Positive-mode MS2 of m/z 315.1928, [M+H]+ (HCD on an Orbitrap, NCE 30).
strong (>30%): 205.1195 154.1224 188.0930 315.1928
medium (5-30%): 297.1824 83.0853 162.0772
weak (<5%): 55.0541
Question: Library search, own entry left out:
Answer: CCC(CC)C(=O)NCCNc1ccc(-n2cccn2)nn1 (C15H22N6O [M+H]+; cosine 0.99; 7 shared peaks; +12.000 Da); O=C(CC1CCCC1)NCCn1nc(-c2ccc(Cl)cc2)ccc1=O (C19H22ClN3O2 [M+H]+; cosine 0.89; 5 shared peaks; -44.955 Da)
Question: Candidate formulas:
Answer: C16H22N6O (0.0 ppm), C18H25F3O (-0.7 ppm), C13H23FN6O2 (-3.6 ppm), C11H22F4N6 (+4.2 ppm), C13H28F2N2O2S (+5.0 ppm); 11 CHNOPSFCl formulas within 5 ppm
Question: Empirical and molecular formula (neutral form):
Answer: C16H22N6O
Question: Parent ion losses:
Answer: H2O (water) to 297.1824
Question: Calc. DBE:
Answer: 9
Question: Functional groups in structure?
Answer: amide; pyrazole
Question: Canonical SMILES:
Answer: O=C(NCCNc1ccc(-n2cccn2)nn1)C1CCCCC1
